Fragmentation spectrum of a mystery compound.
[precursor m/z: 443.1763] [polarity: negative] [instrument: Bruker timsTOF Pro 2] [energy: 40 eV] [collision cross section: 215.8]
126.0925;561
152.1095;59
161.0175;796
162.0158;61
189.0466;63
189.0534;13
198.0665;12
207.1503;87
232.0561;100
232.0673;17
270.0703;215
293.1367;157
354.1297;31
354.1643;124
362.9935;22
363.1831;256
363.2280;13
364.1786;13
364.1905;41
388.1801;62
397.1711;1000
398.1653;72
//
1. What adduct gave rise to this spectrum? [M+HCOO]-
2. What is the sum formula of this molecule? C21H26N4O2S
3. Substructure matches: amide, pyridine, piperidine, thiazole
4. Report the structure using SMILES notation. C1CN(C(=O)c2cnc(-c3ccncc3)s2)CCC1NC(=O)CC1CCCC1
